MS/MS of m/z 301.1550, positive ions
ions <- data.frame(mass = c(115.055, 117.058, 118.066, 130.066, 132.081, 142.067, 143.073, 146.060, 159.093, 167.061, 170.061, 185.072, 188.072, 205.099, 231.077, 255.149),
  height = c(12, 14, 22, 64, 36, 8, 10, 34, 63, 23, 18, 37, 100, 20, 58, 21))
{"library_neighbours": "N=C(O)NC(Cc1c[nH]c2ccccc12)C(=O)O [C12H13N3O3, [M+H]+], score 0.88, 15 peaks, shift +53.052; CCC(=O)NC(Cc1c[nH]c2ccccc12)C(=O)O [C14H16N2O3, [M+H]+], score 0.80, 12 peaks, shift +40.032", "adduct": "[M+H]+", "candidate_formulas": "C8H22FN6O3P (+0.7 ppm), C17H20N2O3 (+1.1 ppm), C10H17FN8O2 (+6.2 ppm), C11H22F2N2O5 (-6.5 ppm), C13H26ClFO4 (-8.8 ppm); 32 CHNOPSFCl formulas within 10 ppm", "formula": "C17H20N2O3", "fragments": "231.077 C12H11N2O3+; 188.072 C11H10NO2+; 185.072 C11H9N2O+; 159.093 C10H11N2+; 130.066 C9H8N+", "smiles": "CC(C(=O)NC(Cc1c[nH]c2ccccc12)C(=O)O)C1CC1", "instrument": "Bruker timsTOF Pro 2", "collision_energy": "stepped 20/40/60 eV", "ccs": "235.3"}
